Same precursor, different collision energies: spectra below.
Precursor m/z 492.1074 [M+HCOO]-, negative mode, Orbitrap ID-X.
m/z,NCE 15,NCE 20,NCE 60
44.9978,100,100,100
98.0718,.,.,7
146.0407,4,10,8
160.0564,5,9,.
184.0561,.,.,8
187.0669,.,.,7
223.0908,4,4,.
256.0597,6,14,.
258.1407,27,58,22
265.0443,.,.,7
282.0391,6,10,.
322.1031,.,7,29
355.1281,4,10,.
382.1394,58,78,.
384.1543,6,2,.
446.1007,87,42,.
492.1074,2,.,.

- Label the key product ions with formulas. 446.1007 C21H21FN3O3S2-, 382.1394 C21H21FN3OS-, 322.1031 C15H17FN3O2S-, 258.1407 C15H17FN3-
- Which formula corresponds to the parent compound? C21H22FN3O3S2
- Identify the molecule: 1-{4-[5-(4-FLUOROPHENYL)-4-METHYL-1,1-DIOXIDO-3-ISOTHIAZOLYL]-1,4-DIAZEPAN-1-YL}-2-(3-THIENYL)ETHANONE
- SMILES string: CC1=C(c2ccc(F)cc2)S(=O)(=O)N=C1N1CCCN(C(=O)Cc2ccsc2)CC1
